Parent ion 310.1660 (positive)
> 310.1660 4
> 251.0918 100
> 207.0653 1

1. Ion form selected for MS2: [M]+
2. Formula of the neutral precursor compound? C16H24NO5+
3. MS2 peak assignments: 251.0918 C13H15O5+
4. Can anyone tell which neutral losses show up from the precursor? C3H9N (trimethylamine) to 251.0918
5. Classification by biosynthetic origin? Shikimates and Phenylpropanoids / Phenylpropanoids (C6-C3) / Cinnamic acids and derivatives
6. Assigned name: sinapine iodide
7. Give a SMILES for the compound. COc1cc(C=CC(=O)OCC[N+](C)(C)C)cc(OC)c1O
8. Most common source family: Brassicaceae
9. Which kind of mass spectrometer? Orbitrap ID-X
10. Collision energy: NCE 20
